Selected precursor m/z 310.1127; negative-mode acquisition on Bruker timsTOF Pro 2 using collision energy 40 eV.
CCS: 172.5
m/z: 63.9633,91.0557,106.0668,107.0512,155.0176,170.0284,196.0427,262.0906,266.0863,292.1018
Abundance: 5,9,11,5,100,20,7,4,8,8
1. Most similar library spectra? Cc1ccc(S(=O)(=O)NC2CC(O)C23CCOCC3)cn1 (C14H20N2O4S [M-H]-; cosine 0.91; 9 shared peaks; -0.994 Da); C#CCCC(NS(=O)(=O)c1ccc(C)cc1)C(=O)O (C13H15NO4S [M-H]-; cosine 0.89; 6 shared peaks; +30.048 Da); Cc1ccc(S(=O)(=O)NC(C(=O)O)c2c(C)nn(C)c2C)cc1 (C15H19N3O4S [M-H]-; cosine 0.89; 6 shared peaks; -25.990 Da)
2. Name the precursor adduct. [M-H]-
3. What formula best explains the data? C15H21NO4S
4. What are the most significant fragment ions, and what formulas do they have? 292.1018 C15H18NO3S-; 170.0284 C7H8NO2S-; 155.0176 C7H7O2S-; 106.0668 C7H8N-; 91.0557 C7H7-
5. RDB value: 6
6. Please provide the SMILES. Cc1cccc(S(=O)(=O)NC2CC(O)C23CCOCC3)c1
